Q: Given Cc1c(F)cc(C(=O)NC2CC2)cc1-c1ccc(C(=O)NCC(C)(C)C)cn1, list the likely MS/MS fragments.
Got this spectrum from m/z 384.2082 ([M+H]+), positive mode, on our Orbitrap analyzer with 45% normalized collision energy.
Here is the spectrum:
m/z 327.1503 (100.0) C19H20FN2O2+; 299.1556 (49.2) C18H20FN2O+; 214.0665 (8.1) C13H9FNO+; 186.0713 (3.6) C12H9FN+; 229.0774 (2.8) C13H10FN2O+; 185.0640 (2.4) C12H8FN+.
